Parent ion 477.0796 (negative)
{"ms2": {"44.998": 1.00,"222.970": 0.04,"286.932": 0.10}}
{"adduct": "[M+HCOO]-", "formula": "C19H21BrN4O3", "groups": "amide; lactam; methoxy; benzene ring; pyrazole; aryl bromide", "smiles": "COc1ccc(N2CC(C(=O)N3CC(Cn4cc(Br)cn4)C3)CC2=O)cc1", "instrument": "Orbitrap ID-X", "collision_energy": "NCE 15%"}
